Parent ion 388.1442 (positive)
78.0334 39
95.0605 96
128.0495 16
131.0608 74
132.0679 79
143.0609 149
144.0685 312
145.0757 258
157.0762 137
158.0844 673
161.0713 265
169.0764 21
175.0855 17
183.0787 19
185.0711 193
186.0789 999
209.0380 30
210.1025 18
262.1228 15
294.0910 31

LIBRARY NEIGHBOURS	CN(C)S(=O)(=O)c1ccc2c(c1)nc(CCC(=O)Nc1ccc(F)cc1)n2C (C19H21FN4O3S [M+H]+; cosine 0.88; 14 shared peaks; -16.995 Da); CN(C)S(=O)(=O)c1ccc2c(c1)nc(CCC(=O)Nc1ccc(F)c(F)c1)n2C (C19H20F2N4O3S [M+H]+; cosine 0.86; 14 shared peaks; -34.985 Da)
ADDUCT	[M+H]+
FORMULA	C18H21N5O3S
FRAGMENTS	158.0844 C10H10N2+; 145.0757 C9H9N2+; 144.0685 C9H8N2+
GROUPS	amide, sulfonamide, benzene ring, pyridine, imidazole
SMILES	CN(C)S(=O)(=O)c1ccc2c(c1)nc(CCC(=O)Nc1cccnc1)n2C
INSTRUMENT	Bruker timsTOF Pro 2
COLLISION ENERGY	60 eV
CCS	179.1
